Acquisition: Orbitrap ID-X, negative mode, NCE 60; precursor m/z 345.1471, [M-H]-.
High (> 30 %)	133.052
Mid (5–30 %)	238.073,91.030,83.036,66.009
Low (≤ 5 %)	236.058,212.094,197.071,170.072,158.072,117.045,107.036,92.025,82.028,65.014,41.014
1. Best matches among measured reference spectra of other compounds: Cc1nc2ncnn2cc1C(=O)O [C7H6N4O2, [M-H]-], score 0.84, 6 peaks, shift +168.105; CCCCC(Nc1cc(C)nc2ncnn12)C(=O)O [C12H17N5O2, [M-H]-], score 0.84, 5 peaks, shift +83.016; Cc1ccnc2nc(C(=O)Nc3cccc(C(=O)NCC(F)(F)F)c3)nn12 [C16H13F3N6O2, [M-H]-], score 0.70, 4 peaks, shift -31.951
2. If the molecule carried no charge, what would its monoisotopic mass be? 346.1542
3. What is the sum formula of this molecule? C19H18N6O
4. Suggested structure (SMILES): c1(NC(=O)C2=C(C)Nc3ncnn3C2c2cccnc2)ccccc1C
